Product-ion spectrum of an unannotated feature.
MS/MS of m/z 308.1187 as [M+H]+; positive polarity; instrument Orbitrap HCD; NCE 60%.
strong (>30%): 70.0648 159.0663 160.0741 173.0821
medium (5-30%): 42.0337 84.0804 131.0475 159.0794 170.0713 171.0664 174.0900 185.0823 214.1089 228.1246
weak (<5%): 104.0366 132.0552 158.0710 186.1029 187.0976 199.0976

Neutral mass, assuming [M+H]+: 308.1187 - 1.0073 = 307.1114 Da.
Searched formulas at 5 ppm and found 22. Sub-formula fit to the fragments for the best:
C10H15F6N3O -1.7 ppm, 95%
C13H14F5N3 +2.1 ppm, 93%
C11H11F2N9 +2.9 ppm, 97%
C13H17N5O2S +3.7 ppm, 100%
C12H19ClF5N -3.9 ppm, 94%
m/z 228.1246 unexplained by C11H11F2N9; explained by C13H17N5O2S as C12H14N5+.
The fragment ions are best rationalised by C13H17N5O2S (delta +3.7 ppm, RDBE 8).
With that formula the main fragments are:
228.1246 C12H14N5+, loss of CH4O2S
173.0821 C9H9N4+, loss of C4H9NO2S
171.0664 C9H7N4+, loss of C4H11NO2S
160.0741 C8H8N4+, loss of C5H10NO2S
159.0663 C8H7N4+, loss of C5H11NO2S
131.0475 C7H5N3+, loss of C6H13N2O2S
70.0648 C4H8N+, loss of C9H10N4O2S; pyrrolinium (proline/pyrrolidine immonium)
Explained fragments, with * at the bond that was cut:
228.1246 *N(C)C1CCN(c2ncnc3ncccc23)C1
131.0475 *c1ncnc2ncccc12
70.0648 *C1CCN(*)C1
Correct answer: CN(C1CCN(c2ncnc3ncccc23)C1)S(C)(=O)=O with formula C13H17N5O2S
